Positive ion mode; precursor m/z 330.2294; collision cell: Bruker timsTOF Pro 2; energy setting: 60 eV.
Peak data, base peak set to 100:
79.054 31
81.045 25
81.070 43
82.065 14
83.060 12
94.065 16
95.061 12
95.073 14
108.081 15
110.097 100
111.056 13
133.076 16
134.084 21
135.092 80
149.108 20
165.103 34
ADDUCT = [M+H]+
FORMULA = C18H27N5O
SMILES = Cn1ccnc1C1OCCC1CN1CCC(Cn2cccn2)CC1
